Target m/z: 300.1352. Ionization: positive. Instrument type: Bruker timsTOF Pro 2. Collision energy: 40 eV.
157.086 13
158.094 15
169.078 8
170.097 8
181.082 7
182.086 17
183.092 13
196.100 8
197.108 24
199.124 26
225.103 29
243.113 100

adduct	[M+H]+
candidate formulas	C13H24ClF2NS (-2.3 ppm), C14H22NO4P (-2.4 ppm), C16H17N3O3 (+3.1 ppm); 31 CHNOPSFCl formulas within 10 ppm
formula	C16H17N3O3
precursor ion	C16H18N3O3+
fragments	243.113 C14H15N2O2+, 225.103 C14H13N2O+, 199.124 C13H15N2+
smiles	c1(C2CC2)c(C(=O)OCC(N)=O)cnn1-c1ccccc1C
name	carbamoylmethyl 5-cyclopropyl-1-(2-methylphenyl)-1H-pyrazole-4-carboxylate
